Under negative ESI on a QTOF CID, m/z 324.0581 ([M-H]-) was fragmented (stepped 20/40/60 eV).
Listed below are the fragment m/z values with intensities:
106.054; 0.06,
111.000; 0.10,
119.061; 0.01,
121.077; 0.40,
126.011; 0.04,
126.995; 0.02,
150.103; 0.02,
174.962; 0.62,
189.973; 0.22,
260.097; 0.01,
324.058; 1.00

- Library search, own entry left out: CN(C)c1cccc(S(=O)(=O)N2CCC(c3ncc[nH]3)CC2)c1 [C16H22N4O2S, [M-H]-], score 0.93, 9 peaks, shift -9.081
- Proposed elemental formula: C14H16ClN3O2S
- Main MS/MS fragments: 189.973 C6H5ClNO2S-; 174.962 C6H4ClO2S-; 121.077 C7H9N2-; 111.000 C6H4Cl-; 106.054 C6H6N2-
- Compound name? 1-(3-chlorobenzenesulfonyl)-4-(1H-imidazol-2-yl)piperidine
- 2D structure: O=S(=O)(c1cccc(Cl)c1)N1CCC(c2ncc[nH]2)CC1
